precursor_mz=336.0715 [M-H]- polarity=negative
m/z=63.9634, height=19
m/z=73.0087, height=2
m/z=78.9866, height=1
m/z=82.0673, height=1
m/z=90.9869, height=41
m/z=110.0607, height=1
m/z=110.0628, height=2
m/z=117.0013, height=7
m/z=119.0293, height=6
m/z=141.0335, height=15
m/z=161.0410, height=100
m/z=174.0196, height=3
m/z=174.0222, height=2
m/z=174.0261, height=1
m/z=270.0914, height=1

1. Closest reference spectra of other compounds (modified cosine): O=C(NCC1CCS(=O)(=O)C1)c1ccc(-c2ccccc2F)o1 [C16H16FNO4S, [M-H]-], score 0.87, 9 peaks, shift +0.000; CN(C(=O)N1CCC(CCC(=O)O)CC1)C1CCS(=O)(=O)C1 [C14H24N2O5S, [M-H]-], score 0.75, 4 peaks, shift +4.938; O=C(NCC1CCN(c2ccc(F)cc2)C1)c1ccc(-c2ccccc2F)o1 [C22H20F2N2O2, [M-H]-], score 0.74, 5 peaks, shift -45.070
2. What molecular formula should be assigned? C16H16FNO4S
3. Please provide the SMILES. C1C(CNC(=O)c2ccc(-c3ccc(F)cc3)o2)CCS1(=O)=O
4. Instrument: Bruker timsTOF Pro 2
5. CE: 40 eV
6. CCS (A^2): 181.5
